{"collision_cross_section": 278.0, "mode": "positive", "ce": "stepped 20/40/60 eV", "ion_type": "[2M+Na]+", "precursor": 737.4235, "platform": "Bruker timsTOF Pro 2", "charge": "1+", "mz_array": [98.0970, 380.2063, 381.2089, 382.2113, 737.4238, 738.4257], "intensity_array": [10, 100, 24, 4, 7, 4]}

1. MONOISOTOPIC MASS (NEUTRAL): 357.2165
2. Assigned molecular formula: C19H27N5O2
3. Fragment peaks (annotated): 380.2063 C19H27N5NaO2+; 98.0970 C6H12N+
4. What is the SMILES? Cn1cc(-c2nc(C3CCCCCN3C(=O)C3CCCCC3)no2)cn1
